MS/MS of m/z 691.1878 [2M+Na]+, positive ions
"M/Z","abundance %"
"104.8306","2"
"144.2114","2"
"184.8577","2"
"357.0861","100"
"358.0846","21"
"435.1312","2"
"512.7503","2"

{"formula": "C16H18N2O4S", "rdbe": "9", "instrument": "Bruker timsTOF Pro 2", "collision_energy": "40 eV", "ccs": "255.7"}
